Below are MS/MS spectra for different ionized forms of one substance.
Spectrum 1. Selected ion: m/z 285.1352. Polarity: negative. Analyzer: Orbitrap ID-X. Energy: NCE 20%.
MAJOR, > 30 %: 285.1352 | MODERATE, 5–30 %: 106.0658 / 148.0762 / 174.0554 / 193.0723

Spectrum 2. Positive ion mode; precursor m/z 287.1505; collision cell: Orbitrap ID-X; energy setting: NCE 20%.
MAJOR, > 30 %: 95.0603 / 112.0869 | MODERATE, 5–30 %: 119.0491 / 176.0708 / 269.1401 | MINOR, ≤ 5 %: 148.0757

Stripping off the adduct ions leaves 286.1425 from 285.1352 as [M-H]-; 286.1432 from 287.1505 as [M+H]+.
{"formula": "C15H18N4O2", "fragments": "from the [M-H]- precursor, 193.0723 C8H9N4O2-, 174.0554 C10H8NO2-, 148.0762 C9H10NO-, 106.0658 C7H8N-", "smiles": "Cc1ccc(C(=O)NCC(=O)NCc2ccn(C)n2)cc1"}
